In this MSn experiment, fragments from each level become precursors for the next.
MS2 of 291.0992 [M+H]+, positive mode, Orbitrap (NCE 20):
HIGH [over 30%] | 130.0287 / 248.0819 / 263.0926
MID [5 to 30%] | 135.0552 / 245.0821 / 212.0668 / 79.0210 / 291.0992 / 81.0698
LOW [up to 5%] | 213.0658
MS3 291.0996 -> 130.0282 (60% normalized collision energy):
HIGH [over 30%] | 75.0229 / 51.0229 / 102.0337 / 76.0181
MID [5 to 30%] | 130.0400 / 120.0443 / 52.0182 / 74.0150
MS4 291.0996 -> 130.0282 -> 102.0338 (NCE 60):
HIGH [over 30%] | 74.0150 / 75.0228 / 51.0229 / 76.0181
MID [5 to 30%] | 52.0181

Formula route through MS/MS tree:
C15H11N6O+ -(C7H7N5)-> C8H4NO+ -(CO)-> C7H4N+
Q: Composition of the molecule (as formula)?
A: C15H10N6O
Q: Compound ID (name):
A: 3-Cyano-N-[3-(1H-tetrazol-5-yl)-phenyl]-benzamide
Q: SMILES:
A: N#Cc1cccc(C(=O)Nc2cccc(-c3nn[nH]n3)c2)c1
